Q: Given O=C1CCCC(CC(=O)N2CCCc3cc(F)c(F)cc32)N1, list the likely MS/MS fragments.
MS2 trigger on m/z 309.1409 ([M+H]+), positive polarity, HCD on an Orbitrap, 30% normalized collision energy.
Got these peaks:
- 30-100%: 98.0599 [C5H8NO+]
- 5-30%: 140.0705 [C7H10NO2+]	170.0775 [C9H10F2N+]
- 0-5%: 70.0650 [C4H8N+]	212.0880 [C11H12F2NO+]	309.1402 [C16H19F2N2O2+]
